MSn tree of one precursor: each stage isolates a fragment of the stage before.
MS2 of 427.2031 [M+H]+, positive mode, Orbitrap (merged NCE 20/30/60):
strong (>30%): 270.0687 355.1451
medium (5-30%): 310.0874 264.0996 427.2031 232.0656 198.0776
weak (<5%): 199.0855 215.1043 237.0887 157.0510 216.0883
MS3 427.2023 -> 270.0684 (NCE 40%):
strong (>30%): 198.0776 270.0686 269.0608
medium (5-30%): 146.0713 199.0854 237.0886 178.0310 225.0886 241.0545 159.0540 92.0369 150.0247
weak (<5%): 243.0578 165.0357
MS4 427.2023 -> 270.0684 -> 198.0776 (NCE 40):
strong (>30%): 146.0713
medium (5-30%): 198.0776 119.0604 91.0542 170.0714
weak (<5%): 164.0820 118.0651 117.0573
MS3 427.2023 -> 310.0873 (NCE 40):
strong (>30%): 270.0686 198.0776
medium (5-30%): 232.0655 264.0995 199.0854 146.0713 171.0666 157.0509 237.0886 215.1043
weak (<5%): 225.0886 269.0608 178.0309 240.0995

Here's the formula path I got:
C20H27N8OS+ -(C6H15NO)-> C14H12N7S+
formula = C20H26N8OS
class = Organoheterocyclic compounds / Imidazopyrazines
smiles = CCN(Cc1cc(Nc2nc(C)cn3c(-c4cn[nH]c4)cnc23)sn1)C(C)(C)CO
